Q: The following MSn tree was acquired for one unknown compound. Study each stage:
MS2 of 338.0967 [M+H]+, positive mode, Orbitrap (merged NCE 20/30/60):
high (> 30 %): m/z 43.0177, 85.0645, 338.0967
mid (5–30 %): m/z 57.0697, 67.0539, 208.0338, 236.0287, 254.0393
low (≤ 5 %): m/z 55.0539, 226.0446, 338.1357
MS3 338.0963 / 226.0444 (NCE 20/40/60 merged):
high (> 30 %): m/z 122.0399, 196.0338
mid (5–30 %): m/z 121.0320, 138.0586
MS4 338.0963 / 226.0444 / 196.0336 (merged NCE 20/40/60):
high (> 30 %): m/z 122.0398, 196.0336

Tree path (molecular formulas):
C15H17FN3O3S+, minus C6H8O2 gives C9H9FN3OS+, minus CH2O gives C8H7FN3S+
Determine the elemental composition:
C15H16FN3O3S
Propose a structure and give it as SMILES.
O=C(O)CSc1nnc(-c2ccc(F)cc2)n1CC1CCCO1
